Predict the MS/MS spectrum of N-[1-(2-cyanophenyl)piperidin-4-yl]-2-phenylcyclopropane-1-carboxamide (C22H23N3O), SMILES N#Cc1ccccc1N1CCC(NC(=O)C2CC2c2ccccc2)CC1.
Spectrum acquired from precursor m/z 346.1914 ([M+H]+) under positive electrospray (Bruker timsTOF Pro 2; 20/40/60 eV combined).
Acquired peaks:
• 77.0391  26
• 91.0547  135
• 115.0548  265
• 117.0704  460
• 127.0548  999
• 129.0451  22
• 131.0612  62
• 145.0654  687
• 155.0610  31
• 157.0776  26
• 168.0811  44
• 185.1078  342
• 202.1344  343
• 346.1922  495
CCS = 190.9
